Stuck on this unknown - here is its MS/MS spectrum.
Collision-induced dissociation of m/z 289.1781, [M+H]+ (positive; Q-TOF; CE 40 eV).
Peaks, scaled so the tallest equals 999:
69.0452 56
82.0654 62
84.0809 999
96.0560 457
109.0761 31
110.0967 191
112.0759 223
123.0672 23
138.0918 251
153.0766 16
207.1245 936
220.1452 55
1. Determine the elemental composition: C14H20N6O
2. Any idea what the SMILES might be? C(C)(C(=O)N1CCCC1Cn1cc(C)cn1)n1cncn1
